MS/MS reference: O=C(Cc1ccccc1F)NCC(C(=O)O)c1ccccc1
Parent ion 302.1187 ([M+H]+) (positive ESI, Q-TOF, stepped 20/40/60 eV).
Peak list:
77.0389 8
83.0298 6
91.0546 3
103.0550 51
109.0456 73
120.0816 100
131.0495 6
148.0764 31
166.0671 5
166.0861 4
256.1136 31
284.1083 17
CCS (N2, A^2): 163.0
